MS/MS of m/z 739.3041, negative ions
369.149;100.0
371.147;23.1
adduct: [2M-H]-
formula: C20H23ClN4O
precursor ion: C40H45Cl2N8O2-
instrument: Bruker timsTOF Pro 2
collision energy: 20/40/60 eV combined
ccs: 261.5
